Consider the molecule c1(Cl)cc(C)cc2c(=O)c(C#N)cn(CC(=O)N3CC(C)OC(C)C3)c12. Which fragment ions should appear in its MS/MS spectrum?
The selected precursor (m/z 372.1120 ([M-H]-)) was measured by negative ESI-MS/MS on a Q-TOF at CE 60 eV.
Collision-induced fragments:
strong (>30%): 181.0391 201.0205 217.0159 [C11H6ClN2O-]
medium (5-30%): 180.0332 193.0423 194.0479 223.0522 [C13H7N2O2-] 223.0574 229.0178 [C12H6ClN2O-] 230.0262 249.0737
weak (<5%): 114.0334 165.0571 188.0152 193.0531 208.0248 218.0258 233.0715 244.0544 257.0104 [C13H6ClN2O2-]
CCS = 202.4
